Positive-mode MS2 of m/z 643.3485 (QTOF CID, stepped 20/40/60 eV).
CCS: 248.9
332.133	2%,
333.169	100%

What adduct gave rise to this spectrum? [2M+Na]+
Which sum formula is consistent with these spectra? C18H22N4O
